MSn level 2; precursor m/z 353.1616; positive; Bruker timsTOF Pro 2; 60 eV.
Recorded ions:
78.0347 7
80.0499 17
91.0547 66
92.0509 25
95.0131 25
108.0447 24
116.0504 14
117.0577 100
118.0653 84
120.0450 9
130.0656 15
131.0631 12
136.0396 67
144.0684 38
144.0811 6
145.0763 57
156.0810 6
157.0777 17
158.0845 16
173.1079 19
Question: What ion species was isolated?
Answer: [M+H]+
Question: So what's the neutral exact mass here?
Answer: 352.1535
Question: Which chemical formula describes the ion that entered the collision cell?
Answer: C19H21N4O3+
Question: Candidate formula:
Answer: C19H20N4O3
Question: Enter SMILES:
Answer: Cn1cc(C(=O)NC2CC(=O)N(C3CC3)C2c2cccnc2)ccc1=O
